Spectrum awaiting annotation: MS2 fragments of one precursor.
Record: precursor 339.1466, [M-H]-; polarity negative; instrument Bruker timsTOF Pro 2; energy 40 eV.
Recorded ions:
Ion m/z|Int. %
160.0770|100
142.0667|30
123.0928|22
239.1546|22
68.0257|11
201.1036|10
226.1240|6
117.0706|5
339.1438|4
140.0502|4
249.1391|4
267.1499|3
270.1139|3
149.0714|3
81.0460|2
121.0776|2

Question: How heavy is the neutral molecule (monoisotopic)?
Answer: 340.1535
Question: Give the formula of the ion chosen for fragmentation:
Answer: C18H19N4O3-
Question: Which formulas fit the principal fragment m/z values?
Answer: 226.1240 C15H16NO-, 160.0770 C10H10NO-, 142.0667 C10H8N-, 140.0502 C10H6N-, 117.0706 C9H9-, 68.0257 C2H2N3-
Question: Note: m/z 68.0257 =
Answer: C2H2N3-
Question: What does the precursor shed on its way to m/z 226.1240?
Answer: C3H3N3O2
Question: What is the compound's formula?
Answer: C18H20N4O3
Question: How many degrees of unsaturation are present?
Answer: 11
Question: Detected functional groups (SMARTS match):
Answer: carboxylic acid, amide, benzene ring
Question: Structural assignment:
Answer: O=C(NC1CC(C(=O)O)CC1n1ccnn1)c1cccc2c1CCC2
